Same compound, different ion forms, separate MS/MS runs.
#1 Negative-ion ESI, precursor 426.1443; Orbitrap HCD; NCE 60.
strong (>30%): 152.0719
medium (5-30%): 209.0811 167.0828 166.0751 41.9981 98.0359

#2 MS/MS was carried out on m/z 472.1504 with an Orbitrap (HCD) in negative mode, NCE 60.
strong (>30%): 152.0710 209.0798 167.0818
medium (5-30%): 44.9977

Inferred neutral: 427.1516 from 426.1443 as [M-H]-, 427.1522 from 472.1504 as [M+HCOO]-
What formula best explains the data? C20H21F4N3O3. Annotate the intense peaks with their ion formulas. from the [M-H]- precursor, 167.0828 C8H11N2O2-; 166.0751 C8H10N2O2-; 152.0719 C8H10NO2-; 98.0359 C3H4N3O-; 41.9981 CNO-. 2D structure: O=C(NCC1(c2cc(F)cc(C(F)(F)F)c2)CC1)Nc1cc(C2CCOCC2)on1.
